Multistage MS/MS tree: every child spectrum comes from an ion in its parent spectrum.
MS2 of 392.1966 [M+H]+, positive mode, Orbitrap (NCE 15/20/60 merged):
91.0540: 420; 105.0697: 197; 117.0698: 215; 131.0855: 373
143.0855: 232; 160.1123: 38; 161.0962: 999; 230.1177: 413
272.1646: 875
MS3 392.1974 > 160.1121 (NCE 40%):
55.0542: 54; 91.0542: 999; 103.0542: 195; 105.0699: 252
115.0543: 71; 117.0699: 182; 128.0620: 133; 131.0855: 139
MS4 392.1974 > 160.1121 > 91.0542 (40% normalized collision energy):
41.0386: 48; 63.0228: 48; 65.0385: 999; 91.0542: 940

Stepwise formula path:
C23H26N3O3+ -(C12H12N2O3)-> C11H14N+ -(C4H7N)-> C7H7+
formula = C23H25N3O3
smiles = N#Cc1cccnc1OC1CCN(C(=O)C2(c3ccccc3)CCOCC2)CC1
